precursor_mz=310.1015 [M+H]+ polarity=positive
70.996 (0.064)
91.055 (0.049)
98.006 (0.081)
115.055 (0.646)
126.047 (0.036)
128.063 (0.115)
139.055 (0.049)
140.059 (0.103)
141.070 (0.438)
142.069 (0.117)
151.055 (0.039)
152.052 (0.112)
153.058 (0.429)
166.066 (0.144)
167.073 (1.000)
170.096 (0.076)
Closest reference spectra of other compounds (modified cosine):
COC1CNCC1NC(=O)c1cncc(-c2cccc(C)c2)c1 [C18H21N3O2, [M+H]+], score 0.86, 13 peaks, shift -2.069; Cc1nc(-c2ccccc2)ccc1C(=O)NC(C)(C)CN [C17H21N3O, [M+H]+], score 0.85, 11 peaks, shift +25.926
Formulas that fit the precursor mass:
C17H15N3OS (+2.1 ppm), C8H19Cl2F2N5O (+2.4 ppm), C7H19ClF2N5O2P (+3.0 ppm), C11H17ClF5NO (+7.6 ppm); 49 CHNOPSFCl formulas within 10 ppm
State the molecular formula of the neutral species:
C17H15N3OS
Proposed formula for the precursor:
C17H16N3OS+
Elucidated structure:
Cc1ccc(-c2cncc(C(=O)NCc3cscn3)c2)cc1
Instrument:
Bruker timsTOF Pro 2
Collision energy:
60 eV
Collision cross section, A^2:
181.3
